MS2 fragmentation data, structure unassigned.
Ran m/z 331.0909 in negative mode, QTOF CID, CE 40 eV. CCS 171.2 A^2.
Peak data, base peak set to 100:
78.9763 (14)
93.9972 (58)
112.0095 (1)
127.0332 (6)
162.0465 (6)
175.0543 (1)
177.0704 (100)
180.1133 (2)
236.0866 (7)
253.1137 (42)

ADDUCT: [M-H]-
FRAGMENTS: 253.1137 C11H17N4OS-, 177.0704 C6H13N2O2S-, 93.9972 CH4NO2S-
FORMULA: C12H20N4O3S2
RDBE: 5
GROUPS: amide; aniline nitrogen; sulfonamide; piperidine
SMILES: CNc1snc(C)c1C(=O)N1CCCC(NS(C)(=O)=O)C1
NAME: N-{1-[3-methyl-5-(methylamino)-1,2-thiazole-4-carbonyl]piperidin-3-yl}methanesulfonamide
